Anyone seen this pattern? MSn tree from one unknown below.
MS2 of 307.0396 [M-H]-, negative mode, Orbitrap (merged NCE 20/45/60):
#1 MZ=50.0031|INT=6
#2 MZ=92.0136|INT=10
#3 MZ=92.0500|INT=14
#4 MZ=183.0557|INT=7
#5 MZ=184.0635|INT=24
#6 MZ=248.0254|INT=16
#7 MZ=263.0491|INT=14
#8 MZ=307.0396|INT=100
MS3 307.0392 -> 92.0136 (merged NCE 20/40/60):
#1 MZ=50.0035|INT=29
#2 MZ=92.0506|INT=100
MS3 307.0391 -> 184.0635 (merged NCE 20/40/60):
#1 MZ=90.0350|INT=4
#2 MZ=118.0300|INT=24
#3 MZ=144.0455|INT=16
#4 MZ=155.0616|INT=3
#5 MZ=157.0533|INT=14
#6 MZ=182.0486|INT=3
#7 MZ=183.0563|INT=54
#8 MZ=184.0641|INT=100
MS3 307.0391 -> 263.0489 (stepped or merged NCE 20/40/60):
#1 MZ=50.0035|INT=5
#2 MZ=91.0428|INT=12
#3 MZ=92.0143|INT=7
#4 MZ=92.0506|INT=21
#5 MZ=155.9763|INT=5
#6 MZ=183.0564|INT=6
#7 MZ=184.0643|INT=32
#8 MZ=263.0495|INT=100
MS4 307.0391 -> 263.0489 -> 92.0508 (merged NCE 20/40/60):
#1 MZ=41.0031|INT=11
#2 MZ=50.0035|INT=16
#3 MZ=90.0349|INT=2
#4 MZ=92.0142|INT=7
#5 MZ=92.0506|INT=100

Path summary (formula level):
C13H11N2O5S- -(C8H9NO4S)-> C5H2NO-
C13H11N2O5S- -(CO2)-> C12H11N2O3S- -(C6H5NO3S)-> C6H6N-
{"formula": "C13H12N2O5S", "smiles": "COc1ccc(S(=O)(=O)Nc2ccc(C(=O)O)cc2)cn1"}
